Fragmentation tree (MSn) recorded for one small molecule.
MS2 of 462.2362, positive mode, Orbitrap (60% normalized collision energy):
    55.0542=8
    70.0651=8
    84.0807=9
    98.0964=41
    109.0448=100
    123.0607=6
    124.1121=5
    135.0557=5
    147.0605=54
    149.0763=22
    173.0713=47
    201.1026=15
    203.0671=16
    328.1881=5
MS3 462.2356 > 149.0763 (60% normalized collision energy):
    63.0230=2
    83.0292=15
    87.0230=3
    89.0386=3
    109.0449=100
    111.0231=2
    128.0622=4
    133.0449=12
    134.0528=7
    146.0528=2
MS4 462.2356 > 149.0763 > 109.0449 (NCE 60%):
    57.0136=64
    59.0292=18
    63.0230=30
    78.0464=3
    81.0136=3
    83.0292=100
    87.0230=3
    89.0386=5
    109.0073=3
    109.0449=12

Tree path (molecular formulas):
C28H30F2N3O+ -(C18H20FN3O)-> C10H10F+ -(C3H4)-> C7H6F+
- PRECURSOR_TYPE: [M+H]+
- Which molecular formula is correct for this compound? C28H29F2N3O
- Molecule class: Benzene and substituted derivatives / Diphenylmethanes
- Predicted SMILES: O=c1[nH]c2ccccc2n1C1CCN(CCCC(c2ccc(F)cc2)c2ccc(F)cc2)CC1
- Chemical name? pimozide
